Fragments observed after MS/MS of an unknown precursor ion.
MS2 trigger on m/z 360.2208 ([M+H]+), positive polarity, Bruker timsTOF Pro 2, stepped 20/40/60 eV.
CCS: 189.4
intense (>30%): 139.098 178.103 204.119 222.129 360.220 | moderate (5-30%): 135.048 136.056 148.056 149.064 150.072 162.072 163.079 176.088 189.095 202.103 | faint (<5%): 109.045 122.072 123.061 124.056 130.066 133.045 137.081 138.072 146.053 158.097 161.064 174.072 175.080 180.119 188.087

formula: C19H26FN5O
smiles: N(C)(C)c1nccc(NC(C)c2cc(F)ccc2N2CCC(O)CC2)n1
name: 1-[2-(1-{[2-(dimethylamino)pyrimidin-4-yl]amino}ethyl)-4-fluorophenyl]piperidin-4-ol
